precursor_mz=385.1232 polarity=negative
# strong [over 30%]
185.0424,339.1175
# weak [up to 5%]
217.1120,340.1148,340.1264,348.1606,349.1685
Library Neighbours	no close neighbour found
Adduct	[M+HCOO]-
Neutral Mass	340.1245
Formula	C19H20N2O2S
Groups	amide; benzene ring; thiophene
Smiles	CCNC(=O)C1CN(C(=O)c2cc3c(s2)-c2ccccc2CC3)C1
Instrument	Bruker timsTOF Pro 2
Collision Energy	20 eV
Ccs	262.4
